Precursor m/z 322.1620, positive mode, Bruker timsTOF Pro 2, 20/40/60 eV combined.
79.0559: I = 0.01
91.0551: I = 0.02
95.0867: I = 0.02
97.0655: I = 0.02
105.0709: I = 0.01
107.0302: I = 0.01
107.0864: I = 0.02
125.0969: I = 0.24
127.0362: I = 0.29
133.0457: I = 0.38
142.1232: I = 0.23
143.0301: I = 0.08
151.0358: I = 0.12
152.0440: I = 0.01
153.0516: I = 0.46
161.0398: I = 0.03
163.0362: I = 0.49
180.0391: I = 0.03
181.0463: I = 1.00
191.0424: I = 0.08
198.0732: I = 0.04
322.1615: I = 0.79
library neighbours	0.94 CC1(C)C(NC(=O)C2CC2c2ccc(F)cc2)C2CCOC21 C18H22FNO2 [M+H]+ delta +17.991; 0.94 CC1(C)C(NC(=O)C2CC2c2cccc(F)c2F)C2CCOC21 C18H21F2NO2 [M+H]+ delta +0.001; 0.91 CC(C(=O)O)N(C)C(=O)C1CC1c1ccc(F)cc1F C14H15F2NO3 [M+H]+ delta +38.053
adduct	[M+H]+
neutral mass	321.1540
formula	C18H21F2NO2
fragments	181.0463 C10H7F2O+, 163.0362 C10H5F2+, 153.0516 C9H7F2+, 127.0362 C7H5F2+, 125.0969 C8H13O+
smiles	CC1(C)C(NC(=O)C2CC2c2ccc(F)cc2F)C2CCOC21
